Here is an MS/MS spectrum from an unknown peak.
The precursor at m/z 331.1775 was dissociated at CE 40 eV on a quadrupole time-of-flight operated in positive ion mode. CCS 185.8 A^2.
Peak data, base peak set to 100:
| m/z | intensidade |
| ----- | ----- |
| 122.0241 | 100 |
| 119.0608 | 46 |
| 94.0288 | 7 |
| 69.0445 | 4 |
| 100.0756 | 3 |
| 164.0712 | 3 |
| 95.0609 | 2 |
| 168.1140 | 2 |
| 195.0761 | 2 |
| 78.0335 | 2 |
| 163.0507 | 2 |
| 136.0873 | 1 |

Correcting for [M+H]+, the parent compound comes out at 331.1775 - 1.0073 = 330.1702 Da.
Considering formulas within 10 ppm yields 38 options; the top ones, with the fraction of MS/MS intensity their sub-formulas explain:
C10H22N10OS +1.1 ppm, 100%
C17H22N4O3 +3.1 ppm, 100%
C12H23ClN8O +5.7 ppm, 100%
Tie-break: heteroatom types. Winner C17H22N4O3 (+3.1 ppm, RDBE 9); runner-up C10H22N10OS needs more element kinds.
How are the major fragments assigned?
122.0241 C6H4NO2+, loss of C11H19N3O
119.0608 C7H7N2+, loss of C10H16N2O3
100.0756 C5H10NO+, loss of C12H13N3O2
94.0288 C5H4NO+, loss of C12H19N3O2
69.0445 C3H5N2+, loss of C14H18N2O3
Solution: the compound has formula C17H22N4O3 and SMILES COC1CC(c2ncc[nH]2)N(C(=O)c2ccc(OC(C)C)nc2)C1.
